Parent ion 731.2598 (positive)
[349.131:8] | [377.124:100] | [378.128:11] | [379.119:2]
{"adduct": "[2M+Na]+", "formula": "C17H23ClN2O4", "rdbe": "7", "instrument": "Bruker timsTOF Pro 2", "collision_energy": "60 eV", "ccs": "255.6"}
